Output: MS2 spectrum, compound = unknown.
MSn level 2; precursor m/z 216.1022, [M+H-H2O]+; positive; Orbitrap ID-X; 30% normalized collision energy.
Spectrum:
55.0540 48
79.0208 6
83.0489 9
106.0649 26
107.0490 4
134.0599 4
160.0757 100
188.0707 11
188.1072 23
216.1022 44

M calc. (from [M+H-H2O]+): 216.1022 + 17.0033 = 233.1055 Da
My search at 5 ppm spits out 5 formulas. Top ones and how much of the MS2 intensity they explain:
C13H15NO3 +1.3 ppm, 97%
C6H15N7OS -1.7 ppm, 26%
C10H16FNO4 -3.6 ppm, 37%
C8H16ClN5O +4.9 ppm, 75%
The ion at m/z 188.1072 discriminates the candidates: C13H15NO3 gives C12H14NO+, while C8H16ClN5O offers no subformula.
With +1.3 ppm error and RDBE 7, C13H15NO3 fits the fragments better than the alternatives.
Main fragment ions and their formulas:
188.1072 C12H14NO+, loss of carbon monoxide (CO)
188.0707 C11H10NO2+, loss of ethylene (C2H4)
160.0757 C10H10NO+, loss of C3H4O
106.0649 C7H8N+, loss of C6H6O2
55.0540 C4H7+, loss of C9H7NO2
Pieces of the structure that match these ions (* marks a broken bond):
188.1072 *c1cc(NC(=O)C2CCC2)ccc1C
106.0649 *Nc1ccc(C)c(*)c1
55.0540 *C1CCC1
All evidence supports C13H15NO3 with the connectivity Cc1ccc(NC(=O)C2CCC2)cc1C(=O)O.
